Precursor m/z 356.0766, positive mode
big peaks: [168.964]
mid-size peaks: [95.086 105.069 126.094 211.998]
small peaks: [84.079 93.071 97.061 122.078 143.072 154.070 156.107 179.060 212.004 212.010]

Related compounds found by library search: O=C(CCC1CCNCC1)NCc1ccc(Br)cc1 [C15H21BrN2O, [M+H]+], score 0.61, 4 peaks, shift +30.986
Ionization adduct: [M+H]+
What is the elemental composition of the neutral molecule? C16H15F2NO4S
SMILES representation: COC(=O)C(Cc1ccccc1)NS(=O)(=O)c1cc(F)cc(F)c1
MS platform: Bruker timsTOF Pro 2
CE: 40 eV
Collision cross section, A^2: 179.6
